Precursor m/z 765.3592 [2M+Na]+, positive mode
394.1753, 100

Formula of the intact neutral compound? C20H25N3O4
Instrument: Bruker timsTOF Pro 2
Which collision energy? 40 eV
Collision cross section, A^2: 267.4
